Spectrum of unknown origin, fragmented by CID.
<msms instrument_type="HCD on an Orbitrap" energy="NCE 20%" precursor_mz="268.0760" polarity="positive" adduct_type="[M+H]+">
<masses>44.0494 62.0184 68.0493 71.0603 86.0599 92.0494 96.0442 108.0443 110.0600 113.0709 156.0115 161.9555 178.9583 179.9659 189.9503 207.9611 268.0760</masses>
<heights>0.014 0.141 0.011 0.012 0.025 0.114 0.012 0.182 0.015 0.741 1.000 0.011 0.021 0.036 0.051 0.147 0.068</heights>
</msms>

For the [M+H]+ case the neutral comes to 268.0760 - 1.0073 = 267.0687 Da.
Candidates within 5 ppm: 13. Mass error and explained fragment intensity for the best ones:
C8H14FN3O4S -0.7 ppm, 90%
C9H18NO4PS -2.6 ppm, 60%
C11H13N3O3S +3.6 ppm, 90%
Equal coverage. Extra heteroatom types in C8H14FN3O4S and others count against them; C11H13N3O3S stands (+3.6 ppm, RDBE 7).
The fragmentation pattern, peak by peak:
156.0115 C6H6NO2S+, loss of C5H8N2O
113.0709 C5H9N2O+, loss of C6H5NO2S
92.0494 C6H6N+, loss of C5H8N2O3S
Portions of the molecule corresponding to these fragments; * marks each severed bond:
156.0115 *S(=O)(=O)c1ccc(N)cc1
113.0709 *Nc1onc(C)c1C
92.0494 *c1ccc(N)cc1
Class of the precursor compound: Benzene and substituted derivatives / Benzenesulfonamides
Assigned: sulfisoxazole / C11H13N3O3S / Cc1noc(NS(=O)(=O)c2ccc(N)cc2)c1C
Heads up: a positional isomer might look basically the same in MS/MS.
